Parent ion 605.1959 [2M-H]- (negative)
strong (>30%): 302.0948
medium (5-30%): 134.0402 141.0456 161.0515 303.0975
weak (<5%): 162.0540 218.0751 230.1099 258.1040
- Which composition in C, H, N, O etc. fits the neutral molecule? C15H14FN3O3
- What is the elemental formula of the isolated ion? C30H27F2N6O6-
- Report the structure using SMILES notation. O=C(O)CN(C(=O)c1ccn(-c2ccccc2F)n1)C1CC1
- MS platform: Bruker timsTOF Pro 2
- Collision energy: 40 eV
- CCS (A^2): 225.9
